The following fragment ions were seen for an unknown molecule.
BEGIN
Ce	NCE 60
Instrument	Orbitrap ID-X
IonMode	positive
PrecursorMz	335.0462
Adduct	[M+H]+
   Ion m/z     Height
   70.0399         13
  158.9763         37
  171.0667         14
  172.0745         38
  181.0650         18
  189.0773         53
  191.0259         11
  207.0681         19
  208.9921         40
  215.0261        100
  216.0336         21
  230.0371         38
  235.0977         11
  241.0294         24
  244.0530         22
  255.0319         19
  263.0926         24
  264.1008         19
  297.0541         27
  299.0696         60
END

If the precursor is [M+H]+, then M = 335.0462 - 1.0073 = 334.0389 Da.
Candidate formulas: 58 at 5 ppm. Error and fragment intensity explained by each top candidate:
C15H12Cl2N4O +0.3 ppm, 92%
C8H11ClF4N6S -0.4 ppm, 91%
C14H12ClN4O2P +0.8 ppm, 93%
C10H9ClF2N6O3 -1.0 ppm, 80%
C11H13ClFN4O3P -2.6 ppm, 91%
Fragment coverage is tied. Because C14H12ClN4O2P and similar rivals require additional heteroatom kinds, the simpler C15H12Cl2N4O is chosen (+0.3 ppm; RDBE 11).
So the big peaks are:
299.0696 C15H12ClN4O+, loss of hydrogen chloride (ClH)
230.0371 C13H9ClNO+, loss of C2H4ClN3
215.0261 C13H8ClO+, loss of C2H5ClN4
208.9921 C11H7Cl2+, loss of C4H6N4O
189.0773 C9H9N4O+, loss of C6H4Cl2
Explained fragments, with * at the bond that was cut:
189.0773 *C1C2=C(CCCC2=O)Nc2ncnn21
Structure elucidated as c1c(Cl)ccc(C2C3=C(CCCC3=O)Nc3ncnn32)c1Cl; its formula is C15H12Cl2N4O.
